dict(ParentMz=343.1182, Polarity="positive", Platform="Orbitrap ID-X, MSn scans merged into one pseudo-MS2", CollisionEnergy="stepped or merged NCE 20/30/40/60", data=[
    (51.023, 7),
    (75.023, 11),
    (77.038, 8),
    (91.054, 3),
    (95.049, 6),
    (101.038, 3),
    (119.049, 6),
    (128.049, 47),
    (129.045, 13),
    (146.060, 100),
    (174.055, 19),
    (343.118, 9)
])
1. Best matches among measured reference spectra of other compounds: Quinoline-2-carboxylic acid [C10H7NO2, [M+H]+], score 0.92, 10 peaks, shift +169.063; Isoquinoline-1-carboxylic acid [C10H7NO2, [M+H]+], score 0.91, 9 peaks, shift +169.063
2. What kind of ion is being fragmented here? [M+H]+
3. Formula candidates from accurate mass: C12H24ClFN4S2 (-1.7 ppm), C20H14N4O2 (-2.2 ppm), C13H19F4N2O2P (-3.2 ppm), C9H19FN6O5S (-3.6 ppm), C17H23FO2S2 (-4.2 ppm); 39 CHNOPSFCl formulas within 5 ppm
4. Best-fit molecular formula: C20H14N4O2
5. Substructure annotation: benzene ring, pyridine
6. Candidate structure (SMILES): CCc1nc2cc(-c3noc(-c4nccc5ccccc45)n3)ccc2o1
